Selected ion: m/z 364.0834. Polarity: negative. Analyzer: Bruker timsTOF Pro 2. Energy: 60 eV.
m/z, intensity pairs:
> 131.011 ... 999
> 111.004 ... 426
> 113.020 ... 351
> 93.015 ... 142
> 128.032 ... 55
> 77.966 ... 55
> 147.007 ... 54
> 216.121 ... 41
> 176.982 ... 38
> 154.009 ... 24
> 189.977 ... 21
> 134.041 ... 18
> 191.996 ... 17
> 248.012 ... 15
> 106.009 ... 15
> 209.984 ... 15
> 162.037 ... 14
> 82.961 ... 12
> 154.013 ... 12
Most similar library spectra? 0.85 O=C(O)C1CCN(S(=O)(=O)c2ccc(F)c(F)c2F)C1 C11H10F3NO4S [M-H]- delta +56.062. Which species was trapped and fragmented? [M-H]-. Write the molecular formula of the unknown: C15H18F3NO4S. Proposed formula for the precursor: C15H17F3NO4S-. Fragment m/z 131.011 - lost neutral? C9H15NO4S. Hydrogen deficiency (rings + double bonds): 6. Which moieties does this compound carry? carboxylic acid; sulfonamide; benzene ring; piperidine; aryl fluoride. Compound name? 3-[1-(2,3,4-trifluorobenzenesulfonyl)piperidin-3-yl]butanoic acid. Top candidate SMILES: CC(CC(=O)O)C1CCCN(S(=O)(=O)c2ccc(F)c(F)c2F)C1.
